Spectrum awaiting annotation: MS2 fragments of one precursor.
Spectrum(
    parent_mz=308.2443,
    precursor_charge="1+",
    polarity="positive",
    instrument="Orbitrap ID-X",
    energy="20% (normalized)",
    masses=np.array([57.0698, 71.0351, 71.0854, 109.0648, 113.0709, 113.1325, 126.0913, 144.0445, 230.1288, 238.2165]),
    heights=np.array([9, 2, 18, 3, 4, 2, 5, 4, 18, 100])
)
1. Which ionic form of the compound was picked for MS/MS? [M+H]+
2. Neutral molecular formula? C16H29N5O
3. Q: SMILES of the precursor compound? CC(C)CCCC(C)NC(=O)C1(n2cnnn2)CCCCC1
